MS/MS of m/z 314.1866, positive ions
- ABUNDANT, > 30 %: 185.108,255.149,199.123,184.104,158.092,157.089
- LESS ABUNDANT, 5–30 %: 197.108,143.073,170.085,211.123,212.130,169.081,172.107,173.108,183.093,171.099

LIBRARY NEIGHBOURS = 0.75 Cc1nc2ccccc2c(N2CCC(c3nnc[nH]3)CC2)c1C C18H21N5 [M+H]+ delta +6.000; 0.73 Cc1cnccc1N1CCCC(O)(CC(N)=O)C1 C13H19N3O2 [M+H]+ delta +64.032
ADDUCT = [M+H]+
CANDIDATE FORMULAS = C18H23N3O2 (+0.9 ppm), C8H24FN9OS (-4.9 ppm), C12H28ClN3O4 (+7.9 ppm); 26 CHNOPSFCl formulas within 10 ppm
FORMULA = C18H23N3O2
SMILES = N1(c2cc(CC)nc3ccccc23)CCCC(O)(CC(N)=O)C1
INSTRUMENT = Bruker timsTOF Pro 2
COLLISION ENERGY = 60 eV
CCS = 173.3
